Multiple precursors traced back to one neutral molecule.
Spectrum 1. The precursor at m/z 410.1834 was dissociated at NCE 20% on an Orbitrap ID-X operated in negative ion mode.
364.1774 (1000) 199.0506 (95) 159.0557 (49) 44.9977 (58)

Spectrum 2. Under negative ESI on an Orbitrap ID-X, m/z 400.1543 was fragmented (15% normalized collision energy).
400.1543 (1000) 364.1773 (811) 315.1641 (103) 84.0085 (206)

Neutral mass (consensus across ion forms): 365.1852 from 410.1834 as [M+HCOO]-; 365.1849 from 400.1543 as [M+Cl]-
1. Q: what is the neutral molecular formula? C20H23N5O2
2. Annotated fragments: from the [M+Cl]- precursor, 364.1773 C20H22N5O2-
3. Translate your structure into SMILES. Cc1cc(C2CCCN(C(=O)Cn3cc(C(N)=O)c4ccccc43)C2)n[nH]1
